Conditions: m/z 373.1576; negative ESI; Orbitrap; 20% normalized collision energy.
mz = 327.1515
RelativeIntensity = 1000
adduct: [M+HCOO]-
formula: C19H21FN2O2
fragments: 327.1515 C19H20FN2O2-
smiles: Cc1cc(=O)[nH]cc1C(=O)N1CCCC(c2ccc(F)cc2)CC1
